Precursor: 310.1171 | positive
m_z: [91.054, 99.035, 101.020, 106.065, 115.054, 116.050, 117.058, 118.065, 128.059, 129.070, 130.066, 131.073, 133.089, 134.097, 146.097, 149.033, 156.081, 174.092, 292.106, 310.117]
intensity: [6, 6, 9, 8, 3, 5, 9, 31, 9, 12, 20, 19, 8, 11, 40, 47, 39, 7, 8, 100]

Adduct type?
[M+H]+
Possible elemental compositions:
C10H20FN5OS2 (+1.6 ppm), C15H14F3N3O (+3.0 ppm), C10H20F4NO3P (-6.0 ppm), C11H20ClF4NO2 (-6.6 ppm), C14H16FN3O4 (-8.6 ppm); 38 CHNOPSFCl formulas within 10 ppm
Determine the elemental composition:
C15H14F3N3O
Precursor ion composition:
C15H15F3N3O+
MS2 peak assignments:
149.033 C5H4F3N2+, 146.097 C10H12N+, 134.097 C9H12N+, 131.073 C9H9N+, 118.065 C8H8N+
Precursor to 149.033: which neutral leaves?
C10H11NO
Telltale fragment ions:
91.054 = benzyl/tropylium
Structure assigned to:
1-(2-methyl-2,3-dihydro-1H-indol-1-yl)-2-[3-(trifluoromethyl)-1H-pyrazol-1-yl]ethan-1-one
Resolved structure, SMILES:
CC1Cc2ccccc2N1C(=O)Cn1ccc(C(F)(F)F)n1
Instrument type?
Bruker timsTOF Pro 2
Collision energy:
stepped 20/40/60 eV
Collision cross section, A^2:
168.5
